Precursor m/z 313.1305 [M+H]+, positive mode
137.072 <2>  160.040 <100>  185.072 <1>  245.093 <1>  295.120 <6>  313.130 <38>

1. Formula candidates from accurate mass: C14H21N2O4P (-2.1 ppm), C16H16N4O3 (+3.1 ppm), C8H21ClN8OS (-4.9 ppm), C11H25ClN4S2 (+7.4 ppm), C13H17F5N2O (-9.2 ppm); 41 CHNOPSFCl formulas within 10 ppm
2. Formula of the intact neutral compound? C16H16N4O3
3. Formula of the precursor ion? C16H17N4O3+
4. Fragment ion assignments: 295.120 C16H15N4O2+, 160.040 C9H6NO2+
5. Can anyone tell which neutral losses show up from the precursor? H2O (water) to 295.120
6. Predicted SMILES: o1c(C)nc2cc(C(=O)NC3CC(O)C3n3cccn3)ccc12
7. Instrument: Bruker timsTOF Pro 2
8. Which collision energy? 20 eV
9. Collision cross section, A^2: 174.1
